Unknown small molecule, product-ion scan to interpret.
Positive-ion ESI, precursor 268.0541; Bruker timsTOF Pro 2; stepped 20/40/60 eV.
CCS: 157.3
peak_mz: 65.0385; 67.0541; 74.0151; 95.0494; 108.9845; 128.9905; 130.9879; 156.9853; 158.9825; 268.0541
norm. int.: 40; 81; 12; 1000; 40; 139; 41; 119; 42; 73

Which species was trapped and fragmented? [M+H-H2O]+. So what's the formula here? C13H13ClFNO3. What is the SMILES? O=C(NC1CCCC1C(=O)O)c1ccc(F)c(Cl)c1.
